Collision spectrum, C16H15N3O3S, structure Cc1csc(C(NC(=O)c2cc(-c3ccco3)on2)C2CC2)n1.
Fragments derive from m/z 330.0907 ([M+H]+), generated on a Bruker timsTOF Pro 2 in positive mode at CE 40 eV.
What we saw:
abundant [over 30%]: 137.0296 [C7H7NS+] 150.0376 [C8H8NS+] 152.0532 [C8H10NS+]
less abundant [5 to 30%]: 112.0218 [C5H6NS+] 119.0732
low abundance [up to 5%]: 118.0654 139.0253 154.0489
CCS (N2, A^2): 178.3
